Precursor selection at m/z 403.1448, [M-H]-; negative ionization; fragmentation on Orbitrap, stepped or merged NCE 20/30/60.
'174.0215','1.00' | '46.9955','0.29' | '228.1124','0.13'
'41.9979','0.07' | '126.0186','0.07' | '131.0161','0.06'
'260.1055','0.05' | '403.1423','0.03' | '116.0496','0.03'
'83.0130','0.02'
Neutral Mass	404.1518
Formula	C19H24N4O4S
Fragments	46.9955 CH3S-, 41.9979 CNO-
Smiles	CSCCC(NC(=O)N1CCN(C(=O)c2c[nH]c3ccccc23)CC1)C(=O)O
